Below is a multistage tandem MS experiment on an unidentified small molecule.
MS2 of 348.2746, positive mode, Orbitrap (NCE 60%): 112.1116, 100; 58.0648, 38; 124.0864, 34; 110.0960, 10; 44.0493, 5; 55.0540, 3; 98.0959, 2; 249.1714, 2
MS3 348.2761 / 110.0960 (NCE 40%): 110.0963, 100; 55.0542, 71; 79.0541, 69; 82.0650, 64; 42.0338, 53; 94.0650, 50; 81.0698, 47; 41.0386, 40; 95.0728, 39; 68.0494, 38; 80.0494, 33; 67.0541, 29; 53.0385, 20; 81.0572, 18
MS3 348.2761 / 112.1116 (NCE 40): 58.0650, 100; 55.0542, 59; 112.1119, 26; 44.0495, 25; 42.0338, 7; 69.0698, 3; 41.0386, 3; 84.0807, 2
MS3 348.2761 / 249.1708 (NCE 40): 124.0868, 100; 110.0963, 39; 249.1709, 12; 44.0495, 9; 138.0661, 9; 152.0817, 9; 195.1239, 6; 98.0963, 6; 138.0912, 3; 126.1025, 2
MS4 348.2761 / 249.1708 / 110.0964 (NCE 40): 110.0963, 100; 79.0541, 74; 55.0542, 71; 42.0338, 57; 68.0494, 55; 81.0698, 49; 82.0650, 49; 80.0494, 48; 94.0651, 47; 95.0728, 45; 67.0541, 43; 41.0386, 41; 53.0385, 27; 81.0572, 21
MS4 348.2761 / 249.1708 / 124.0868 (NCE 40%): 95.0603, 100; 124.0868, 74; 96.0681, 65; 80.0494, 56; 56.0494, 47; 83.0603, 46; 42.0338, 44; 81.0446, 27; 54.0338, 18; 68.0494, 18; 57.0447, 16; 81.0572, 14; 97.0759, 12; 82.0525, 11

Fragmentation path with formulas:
C19H34N5O+, minus C12H22N4O gives C7H12N+
C19H34N5O+, minus C12H20N4O gives C7H14N+
C19H34N5O+, minus C6H13N gives C13H21N4O+, minus C6H9N3O gives C7H12N+
C19H34N5O+, minus C6H13N gives C13H21N4O+, minus C7H11NO gives C6H10N3+
1. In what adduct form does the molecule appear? [M+H]+
2. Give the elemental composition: C19H33N5O
3. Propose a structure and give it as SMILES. Cc1cc(NC(=O)CN2CCCC(CN3CCCCCC3)C2)n(C)n1
